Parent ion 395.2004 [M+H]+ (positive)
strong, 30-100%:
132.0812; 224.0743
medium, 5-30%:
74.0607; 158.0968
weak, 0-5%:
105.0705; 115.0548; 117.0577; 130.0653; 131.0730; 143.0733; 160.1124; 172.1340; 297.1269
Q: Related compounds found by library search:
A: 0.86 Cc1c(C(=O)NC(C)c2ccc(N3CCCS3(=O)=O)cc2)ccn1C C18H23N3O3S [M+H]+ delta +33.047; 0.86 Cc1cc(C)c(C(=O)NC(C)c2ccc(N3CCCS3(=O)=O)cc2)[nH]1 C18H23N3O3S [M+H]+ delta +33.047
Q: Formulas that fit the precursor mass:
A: C20H30N2O4S (+1.3 ppm), C18H32F2N2OS2 (+1.8 ppm), C13H27FN8O3S (+5.2 ppm), C17H34N2O4S2 (-7.3 ppm); 86 CHNOPSFCl formulas within 10 ppm
Q: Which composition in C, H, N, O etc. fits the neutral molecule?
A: C20H30N2O4S
Q: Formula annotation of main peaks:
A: 224.0743 C11H14NO2S+, 158.0968 C11H12N+, 132.0812 C9H10N+
Q: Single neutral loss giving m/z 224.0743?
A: C9H17NO2
Q: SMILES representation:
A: CC(NC1CCOC2(CCOCC2)C1)c1cccc(N2CCCS2(=O)=O)c1
Q: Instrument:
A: Bruker timsTOF Pro 2
Q: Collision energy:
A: 40 eV
Q: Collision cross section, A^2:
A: 194.1
